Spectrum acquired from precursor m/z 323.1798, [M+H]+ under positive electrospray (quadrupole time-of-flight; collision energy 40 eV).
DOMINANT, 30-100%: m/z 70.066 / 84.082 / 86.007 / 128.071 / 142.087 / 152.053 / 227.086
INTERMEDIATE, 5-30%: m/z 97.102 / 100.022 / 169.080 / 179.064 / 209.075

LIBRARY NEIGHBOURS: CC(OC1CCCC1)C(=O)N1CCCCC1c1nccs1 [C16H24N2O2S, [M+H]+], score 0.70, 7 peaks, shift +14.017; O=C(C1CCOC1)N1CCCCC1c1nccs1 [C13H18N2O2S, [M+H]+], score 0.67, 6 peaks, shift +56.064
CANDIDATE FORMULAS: C14H27FN2O3S (-0.4 ppm), C17H23F5 (+1.7 ppm), C14H24F6O (-1.9 ppm), C17H26N2O2S (+3.2 ppm); 28 CHNOPSFCl formulas within 10 ppm
FORMULA: C17H26N2O2S
FRAGMENTS: 152.053 C8H10NS+, 128.071 C6H10NO2+, 86.007 C3H4NS+, 84.082 C5H10N+, 70.066 C4H8N+
SMILES: CC1CCCCC1OCC(=O)N1CCCCC1c1nccs1
